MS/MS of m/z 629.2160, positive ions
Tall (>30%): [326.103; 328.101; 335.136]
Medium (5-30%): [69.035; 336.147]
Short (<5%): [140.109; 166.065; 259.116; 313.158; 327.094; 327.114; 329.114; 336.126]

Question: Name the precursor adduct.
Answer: [2M+Na]+
Question: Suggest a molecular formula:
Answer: C16H18ClN3O
Question: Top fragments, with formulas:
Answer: 326.103 C16H18ClN3NaO+, 69.035 C4H5O+
Question: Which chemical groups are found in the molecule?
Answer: amide, benzene ring, pyrazole, aryl chloride
Question: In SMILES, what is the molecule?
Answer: CCc1nn(C)cc1C(=O)NC1CC1c1ccc(Cl)cc1
Question: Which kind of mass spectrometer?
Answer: Bruker timsTOF Pro 2
Question: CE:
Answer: stepped 20/40/60 eV
Question: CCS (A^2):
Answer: 243.3
